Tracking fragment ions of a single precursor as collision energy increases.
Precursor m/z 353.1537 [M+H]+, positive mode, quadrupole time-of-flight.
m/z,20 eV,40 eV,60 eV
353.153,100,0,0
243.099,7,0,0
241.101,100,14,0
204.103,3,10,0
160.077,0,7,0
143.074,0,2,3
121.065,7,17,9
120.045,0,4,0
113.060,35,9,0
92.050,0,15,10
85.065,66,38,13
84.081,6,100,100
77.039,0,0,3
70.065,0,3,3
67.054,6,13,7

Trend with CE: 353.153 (C17H25N2O4S+) dominant early, 84.081 (C5H10N+) dominant late.
fragments	241.101 C11H17N2O2S+; 113.060 C6H9O2+; 92.050 C6H6N+; 85.065 C5H9O+; 84.081 C5H10N+; 67.054 C5H7+
formula	C17H24N2O4S
smiles	O=C(Nc1cccc(S(=O)(=O)N2CCCCC2)c1)C1CCOCC1
